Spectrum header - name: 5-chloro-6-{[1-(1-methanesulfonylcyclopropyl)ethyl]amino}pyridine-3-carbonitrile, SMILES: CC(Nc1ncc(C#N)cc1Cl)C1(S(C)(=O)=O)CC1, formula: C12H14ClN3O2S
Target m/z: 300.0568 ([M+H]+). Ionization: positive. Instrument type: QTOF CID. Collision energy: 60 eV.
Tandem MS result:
up to 5%	91.0304, 99.9959
5 to 30%	62.9909 [CH3OS+], 65.0393 [C5H5+], 67.0553 [C5H7+], 85.0653, 92.0376 [C5H4N2+], 118.0409 [C6H4N3+], 119.0482, 136.9909 [C6H2ClN2+], 154.0169 [C6H5ClN3+]
over 30%	81.0012 [CH5O2S+]
